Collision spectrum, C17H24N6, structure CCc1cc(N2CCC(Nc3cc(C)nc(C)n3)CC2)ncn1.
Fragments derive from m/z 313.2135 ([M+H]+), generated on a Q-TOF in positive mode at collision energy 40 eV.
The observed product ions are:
(136.0877 100) [C7H10N3+] / (190.1348 38) [C11H16N3+] / (162.1035 17) [C9H12N3+] / (124.0873 16) [C6H10N3+] / (107.0620 7) [C6H7N2+] / (175.1104 4) [C10H13N3+] / (188.1176 3) [C11H14N3+] / (313.2135 2) [C17H25N6+]
